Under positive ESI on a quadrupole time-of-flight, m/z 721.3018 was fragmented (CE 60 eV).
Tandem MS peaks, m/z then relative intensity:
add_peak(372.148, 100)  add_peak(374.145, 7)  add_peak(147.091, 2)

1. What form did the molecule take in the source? [2M+Na]+
2. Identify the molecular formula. C16H23N5O2S
3. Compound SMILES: CCc1cc(C2CC2)nc(NS(=O)(=O)c2cn(CC(C)C)cn2)n1
